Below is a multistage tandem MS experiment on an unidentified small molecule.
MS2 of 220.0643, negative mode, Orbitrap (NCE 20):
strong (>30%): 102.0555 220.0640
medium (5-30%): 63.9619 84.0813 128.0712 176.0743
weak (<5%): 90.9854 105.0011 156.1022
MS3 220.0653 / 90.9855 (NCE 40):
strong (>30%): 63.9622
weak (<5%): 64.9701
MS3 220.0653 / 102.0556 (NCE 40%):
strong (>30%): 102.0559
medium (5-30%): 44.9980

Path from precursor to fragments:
C8H14NO4S-, minus C6H11NO2 gives C2H3O2S-
C8H14NO4S-, minus C4H6O2S gives C4H8NO2-
Give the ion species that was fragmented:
[M-H]-
What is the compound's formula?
C8H15NO4S
Structure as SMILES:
CC(C)(C(=O)O)N1CCS(=O)(=O)CC1
